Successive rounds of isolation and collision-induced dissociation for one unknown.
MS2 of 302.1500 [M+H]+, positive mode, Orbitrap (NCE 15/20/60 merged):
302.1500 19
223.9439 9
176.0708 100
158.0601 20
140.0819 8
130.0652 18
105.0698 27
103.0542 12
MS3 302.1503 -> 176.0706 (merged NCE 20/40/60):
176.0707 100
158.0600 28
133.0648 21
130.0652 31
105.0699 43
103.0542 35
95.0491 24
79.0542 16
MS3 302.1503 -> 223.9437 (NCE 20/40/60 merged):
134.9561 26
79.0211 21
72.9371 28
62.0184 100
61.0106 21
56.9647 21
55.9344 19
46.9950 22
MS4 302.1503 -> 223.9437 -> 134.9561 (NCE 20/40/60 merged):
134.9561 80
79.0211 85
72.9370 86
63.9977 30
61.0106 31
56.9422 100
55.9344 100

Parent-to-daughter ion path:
C16H20N3O3+ -(C6H10N2O)-> C10H10NO2+
Chemical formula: C16H19N3O3. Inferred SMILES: c1(CC)onc(C)c1NC(=O)N1CCc2ccc(O)cc2C1.
